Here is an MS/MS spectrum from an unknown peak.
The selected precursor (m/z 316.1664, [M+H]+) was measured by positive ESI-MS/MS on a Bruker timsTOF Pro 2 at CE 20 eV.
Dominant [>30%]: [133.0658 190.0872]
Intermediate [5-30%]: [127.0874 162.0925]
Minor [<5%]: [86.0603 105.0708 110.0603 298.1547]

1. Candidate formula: C17H21N3O3
2. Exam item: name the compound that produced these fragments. N-(3,5-dimethyl-1,2-oxazol-4-yl)-2-[(3,5-dimethylphenyl)formamido]-N-methylacetamide
3. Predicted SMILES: Cc1cc(C)cc(C(=O)NCC(=O)N(C)c2c(C)noc2C)c1
